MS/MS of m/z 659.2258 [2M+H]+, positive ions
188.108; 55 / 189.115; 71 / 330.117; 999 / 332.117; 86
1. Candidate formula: C18H19NO3S
2. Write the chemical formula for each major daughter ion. 330.117 C18H20NO3S+; 189.115 C12H15NO+; 188.108 C12H14NO+
3. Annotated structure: O=C(c1ccc(CS(=O)(=O)c2ccccc2)cc1)N1CCCC1
4. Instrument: Bruker timsTOF Pro 2
5. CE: 40 eV
6. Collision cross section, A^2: 250.1
